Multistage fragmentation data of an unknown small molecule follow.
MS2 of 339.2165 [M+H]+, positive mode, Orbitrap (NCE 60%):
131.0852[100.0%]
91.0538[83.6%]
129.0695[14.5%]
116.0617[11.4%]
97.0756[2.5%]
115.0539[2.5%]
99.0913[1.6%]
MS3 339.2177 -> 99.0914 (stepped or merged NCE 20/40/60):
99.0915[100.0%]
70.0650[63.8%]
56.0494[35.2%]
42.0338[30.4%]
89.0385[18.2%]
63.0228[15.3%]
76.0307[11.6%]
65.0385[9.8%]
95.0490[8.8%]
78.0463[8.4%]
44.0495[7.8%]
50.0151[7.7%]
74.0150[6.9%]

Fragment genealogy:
C20H27N4O+ -(C15H16N2O)-> C5H11N2+
1. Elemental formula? C20H26N4O
2. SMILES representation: CC(=Cc1ccccc1)CN1CCN(C)C(c2nc(C3CC3)no2)C1
